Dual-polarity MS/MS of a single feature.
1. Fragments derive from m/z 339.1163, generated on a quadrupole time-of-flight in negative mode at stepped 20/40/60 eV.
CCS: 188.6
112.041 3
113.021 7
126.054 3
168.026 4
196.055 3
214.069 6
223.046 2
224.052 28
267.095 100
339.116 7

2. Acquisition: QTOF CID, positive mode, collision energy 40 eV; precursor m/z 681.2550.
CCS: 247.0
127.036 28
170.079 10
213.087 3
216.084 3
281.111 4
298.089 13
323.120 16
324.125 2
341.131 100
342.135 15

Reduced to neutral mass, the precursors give 340.1236 from 339.1163 as [M-H]-; 340.1239 from 681.2550 as [2M+H]+.
Formula	C16H18F2N2O4
Fragments	from the [M-H]- precursor, 267.095 C13H13F2N2O2-, 224.052 C11H8F2NO2-, 214.069 C10H10F2NO2-, 168.026 C8H4F2NO-, 113.021 C6H3F2-
Smiles	CN1CC(C(=O)N(CCC(=O)O)Cc2ccc(F)c(F)c2)CC1=O
